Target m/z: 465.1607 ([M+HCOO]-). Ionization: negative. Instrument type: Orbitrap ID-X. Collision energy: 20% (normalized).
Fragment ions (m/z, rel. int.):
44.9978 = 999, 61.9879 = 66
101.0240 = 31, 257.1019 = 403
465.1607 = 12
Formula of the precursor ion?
C19H29O13-
Fragment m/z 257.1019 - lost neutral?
C7H12O7
State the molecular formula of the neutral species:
C18H28O11
Anyone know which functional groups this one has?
ester; alcohol; methoxy; glycoside
Proposed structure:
COC(=O)C1=COC(OC2OC(CO)C(O)C(O)C2O)C2C(C)OC(OC)CC12
